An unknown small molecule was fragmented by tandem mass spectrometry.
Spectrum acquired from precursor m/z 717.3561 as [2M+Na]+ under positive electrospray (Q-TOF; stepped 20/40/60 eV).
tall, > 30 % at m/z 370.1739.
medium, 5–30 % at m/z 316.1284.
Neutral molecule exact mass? 347.1845. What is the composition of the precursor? C36H50N6NaO8+. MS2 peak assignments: 370.1739 C18H25N3NaO4+; 316.1284 C16H18N3O4+. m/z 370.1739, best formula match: C18H25N3NaO4+. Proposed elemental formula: C18H25N3O4. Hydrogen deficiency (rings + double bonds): 8. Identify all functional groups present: amide, morpholine. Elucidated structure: CCC1CN(C(=O)c2cnc(OCC3CC3)cn2)CC2(CCOC2)O1.
